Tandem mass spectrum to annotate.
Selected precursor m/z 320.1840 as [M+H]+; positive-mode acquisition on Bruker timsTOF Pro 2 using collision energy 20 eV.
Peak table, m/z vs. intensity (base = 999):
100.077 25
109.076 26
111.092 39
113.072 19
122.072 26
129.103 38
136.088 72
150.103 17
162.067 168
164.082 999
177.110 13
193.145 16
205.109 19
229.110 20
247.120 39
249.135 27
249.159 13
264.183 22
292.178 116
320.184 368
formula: C14H21N7O2
groups: amide; alcohol; tertiary amine; pyrrolidine; pyrazole
smiles: Cc1c(C(=O)N2CC(O)C(N(C)C)C2)nnn1-c1ccn(C)n1
